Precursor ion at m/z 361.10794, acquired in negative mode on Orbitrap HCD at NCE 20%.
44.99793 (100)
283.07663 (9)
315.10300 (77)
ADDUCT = [M+HCOO]-
FORMULA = C13H20N2O5S
NEUTRAL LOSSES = CH2O2 (formic acid from the adduct) to 315.10300
RDBE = 5
SMILES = COC1(CNC(=O)c2ccoc2)CCN(S(C)(=O)=O)CC1
